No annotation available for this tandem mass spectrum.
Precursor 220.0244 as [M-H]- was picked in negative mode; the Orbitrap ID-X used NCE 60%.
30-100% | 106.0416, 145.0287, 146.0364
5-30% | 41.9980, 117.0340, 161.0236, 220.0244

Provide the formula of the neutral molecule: C10H7NO5
Propose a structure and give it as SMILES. Cc1cc(=O)oc2c([N+](=O)[O-])c(O)ccc12
